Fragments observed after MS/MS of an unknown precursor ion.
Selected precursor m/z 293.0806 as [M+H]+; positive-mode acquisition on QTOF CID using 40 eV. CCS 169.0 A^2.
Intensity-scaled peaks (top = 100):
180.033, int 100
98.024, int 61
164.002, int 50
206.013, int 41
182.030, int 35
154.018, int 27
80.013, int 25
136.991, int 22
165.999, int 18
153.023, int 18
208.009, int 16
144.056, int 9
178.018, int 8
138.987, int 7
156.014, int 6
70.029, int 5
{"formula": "C13H13ClN4O2", "smiles": "O=C1C(Nc2ncc(C#N)cc2Cl)CC(=O)N1C(C)C"}
